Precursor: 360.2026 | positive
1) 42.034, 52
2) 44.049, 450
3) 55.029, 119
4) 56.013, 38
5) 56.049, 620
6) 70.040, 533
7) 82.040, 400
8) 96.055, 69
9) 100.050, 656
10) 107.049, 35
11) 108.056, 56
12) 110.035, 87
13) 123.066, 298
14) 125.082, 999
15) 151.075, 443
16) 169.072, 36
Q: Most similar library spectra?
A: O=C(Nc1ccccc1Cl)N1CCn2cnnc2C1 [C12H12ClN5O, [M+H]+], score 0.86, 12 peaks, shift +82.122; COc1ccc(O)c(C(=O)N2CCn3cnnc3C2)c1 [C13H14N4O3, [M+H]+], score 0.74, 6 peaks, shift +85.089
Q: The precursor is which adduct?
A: [M+H]+
Q: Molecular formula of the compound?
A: C18H25N5O3
Q: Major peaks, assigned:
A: 125.082 C5H9N4+; 70.040 C2H4N3+; 56.049 C3H6N+
Q: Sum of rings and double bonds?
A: 9
Q: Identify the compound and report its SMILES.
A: COc1ccc(CC(C)CNC(=O)N2CCn3cnnc3C2)cc1OC
Q: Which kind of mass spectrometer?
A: Orbitrap ID-X
Q: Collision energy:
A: NCE 60%
